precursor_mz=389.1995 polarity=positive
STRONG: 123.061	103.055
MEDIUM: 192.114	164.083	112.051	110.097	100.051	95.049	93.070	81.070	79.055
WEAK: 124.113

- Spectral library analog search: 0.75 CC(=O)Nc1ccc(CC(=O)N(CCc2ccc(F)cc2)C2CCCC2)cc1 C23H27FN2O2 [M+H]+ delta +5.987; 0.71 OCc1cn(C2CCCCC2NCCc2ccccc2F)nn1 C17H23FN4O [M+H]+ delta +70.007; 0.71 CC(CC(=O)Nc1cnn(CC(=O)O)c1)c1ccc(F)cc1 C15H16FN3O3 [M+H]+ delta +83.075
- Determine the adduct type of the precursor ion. [M+H]+
- What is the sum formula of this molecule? C20H25FN4O3
- Which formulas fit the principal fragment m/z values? 123.061 C8H8F+; 112.051 C4H6N3O+; 110.097 C7H12N+; 103.055 C8H7+; 100.051 C3H6N3O+
- Structure, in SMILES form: Cn1c(C2C(C3CC3)CCN2C(=O)COCCc2cccc(F)c2)n[nH]c1=O
- Instrument: Orbitrap ID-X
- Which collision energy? NCE 60%
